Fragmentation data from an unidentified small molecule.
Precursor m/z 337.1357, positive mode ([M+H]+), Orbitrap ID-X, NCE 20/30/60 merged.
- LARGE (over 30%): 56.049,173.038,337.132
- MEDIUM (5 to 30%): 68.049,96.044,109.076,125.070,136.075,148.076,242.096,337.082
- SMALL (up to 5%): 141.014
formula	C20H20N2OS
smiles	CCN(C(=O)CCc1ccccc1)c1nc(-c2ccccc2)cs1
name	N-ethyl-3-phenyl-N-(4-phenyl-1,3-thiazol-2-yl)propanamide
